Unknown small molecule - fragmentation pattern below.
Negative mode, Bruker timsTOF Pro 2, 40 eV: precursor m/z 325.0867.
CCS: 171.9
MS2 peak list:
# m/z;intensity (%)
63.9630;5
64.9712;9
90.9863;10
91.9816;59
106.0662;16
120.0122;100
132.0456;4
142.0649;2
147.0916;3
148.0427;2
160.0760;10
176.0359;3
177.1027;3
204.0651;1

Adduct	[M-H]-
Formula	C14H18N2O5S
Smiles	Cc1ccc(C(=O)O)cc1NC(=O)CCN1CCCS1(=O)=O
